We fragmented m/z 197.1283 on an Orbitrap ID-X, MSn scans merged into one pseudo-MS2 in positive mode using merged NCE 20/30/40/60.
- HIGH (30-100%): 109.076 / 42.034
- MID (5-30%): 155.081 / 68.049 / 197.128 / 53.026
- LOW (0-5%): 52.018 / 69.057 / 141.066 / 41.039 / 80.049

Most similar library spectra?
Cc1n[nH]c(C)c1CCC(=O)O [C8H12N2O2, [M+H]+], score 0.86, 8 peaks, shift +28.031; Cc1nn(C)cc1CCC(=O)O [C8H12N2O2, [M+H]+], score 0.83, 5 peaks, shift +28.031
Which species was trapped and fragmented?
[M+H]+
Give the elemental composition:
C10H16N2O2
What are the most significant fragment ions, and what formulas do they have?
155.081 C7H11N2O2+; 109.076 C6H9N2+
SMILES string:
OC(=O)Cc1c(C)nn(C(C)C)c1C
